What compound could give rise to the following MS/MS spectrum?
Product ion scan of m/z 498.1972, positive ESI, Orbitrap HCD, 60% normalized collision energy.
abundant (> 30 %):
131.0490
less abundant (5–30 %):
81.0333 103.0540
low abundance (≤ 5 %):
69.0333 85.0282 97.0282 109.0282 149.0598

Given [M+NH4]+, one obtains M = 498.1972 - 18.0338 = 480.1634 Da.
A 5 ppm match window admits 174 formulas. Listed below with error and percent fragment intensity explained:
C26H31Cl2FO3 -0.1 ppm, 100%
C18H25N8O6P -0.2 ppm, 100%
C23H28O11 +0.4 ppm, 100%
Coverage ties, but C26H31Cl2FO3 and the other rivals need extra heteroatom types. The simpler C23H28O11 is right (+0.4 ppm; RDBE 10).
Proposed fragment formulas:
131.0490 C9H7O+, loss of C14H25NO10
103.0540 C8H7+, loss of C15H25NO11
97.0282 C5H5O2+, loss of C18H27NO9
81.0333 C5H5O+, loss of C18H27NO10
Suggested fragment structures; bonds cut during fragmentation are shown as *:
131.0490 *C(=O)C=Cc1ccccc1
103.0540 *C=Cc1ccccc1
97.0282 *C=C(C*)C(=O)OC
Which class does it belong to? Fatty Acyls / Fatty acyl glycosides
Taken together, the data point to COC(=O)C1=CC(O)C(O)C(OC2OC(COC(=O)C=Cc3ccccc3)C(O)C(O)C2O)C1 (C23H28O11).
